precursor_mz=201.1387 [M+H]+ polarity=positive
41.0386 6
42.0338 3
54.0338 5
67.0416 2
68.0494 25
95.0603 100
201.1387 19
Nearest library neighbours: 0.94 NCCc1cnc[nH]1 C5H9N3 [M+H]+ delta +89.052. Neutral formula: C13H16N2. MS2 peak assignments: 95.0603 C5H7N2+. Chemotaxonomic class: Benzene and substituted derivatives / Xylenes. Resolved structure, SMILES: Cc1cccc(C(C)c2cnc[nH]2)c1C. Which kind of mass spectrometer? Orbitrap ID-X, MSn scans merged into one pseudo-MS2. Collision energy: merged NCE 20/30/40/60.
